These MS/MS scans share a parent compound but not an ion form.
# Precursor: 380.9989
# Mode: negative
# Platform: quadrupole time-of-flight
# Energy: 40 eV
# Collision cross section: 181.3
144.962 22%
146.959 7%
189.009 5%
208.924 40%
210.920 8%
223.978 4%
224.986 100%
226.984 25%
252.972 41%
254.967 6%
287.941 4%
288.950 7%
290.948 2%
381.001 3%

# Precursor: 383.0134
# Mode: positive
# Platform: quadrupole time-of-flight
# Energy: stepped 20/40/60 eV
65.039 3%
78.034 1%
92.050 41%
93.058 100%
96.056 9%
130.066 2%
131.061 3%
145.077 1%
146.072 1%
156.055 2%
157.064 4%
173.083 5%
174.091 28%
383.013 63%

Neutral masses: 382.0062 from 380.9989 as [M-H]-, 382.0061 from 383.0134 as [M+H]+.
formula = C15H12Cl2N4O2S
fragments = from the [M+H]+ precursor, 173.083 C9H9N4+, 96.056 C4H6N3+, 93.058 C6H7N+, 92.050 C6H6N+
smiles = O=S(=O)(Nc1ccn(Cc2ccccn2)n1)c1cc(Cl)cc(Cl)c1
